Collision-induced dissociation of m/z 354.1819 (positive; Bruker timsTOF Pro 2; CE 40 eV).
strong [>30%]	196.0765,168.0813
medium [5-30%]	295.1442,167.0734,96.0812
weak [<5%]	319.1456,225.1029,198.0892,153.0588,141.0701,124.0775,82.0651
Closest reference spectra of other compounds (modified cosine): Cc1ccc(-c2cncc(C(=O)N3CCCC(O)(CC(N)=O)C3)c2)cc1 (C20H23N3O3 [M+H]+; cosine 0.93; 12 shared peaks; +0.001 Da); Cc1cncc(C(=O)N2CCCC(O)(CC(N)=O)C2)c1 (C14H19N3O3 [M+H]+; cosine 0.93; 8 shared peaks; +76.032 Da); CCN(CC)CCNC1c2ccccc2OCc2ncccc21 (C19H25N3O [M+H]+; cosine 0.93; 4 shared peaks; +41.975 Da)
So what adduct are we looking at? [M+H]+
Candidate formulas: C20H23N3O3 (+1.9 ppm), C10H21F2N9O3 (+3.1 ppm), C12H27N5O5S (+3.8 ppm); 46 CHNOPSFCl formulas within 10 ppm
From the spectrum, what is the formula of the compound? C20H23N3O3
Composition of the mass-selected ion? C20H24N3O3+
MS2 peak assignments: 295.1442 C18H19N2O2+; 196.0765 C13H10NO+; 168.0813 C12H10N+; 167.0734 C12H9N+; 96.0812 C6H10N+
Which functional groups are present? amide; alcohol; benzene ring; pyridine; piperidine
Enter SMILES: Cc1cccc(-c2cncc(C(=O)N3CCCC(O)(CC(N)=O)C3)c2)c1
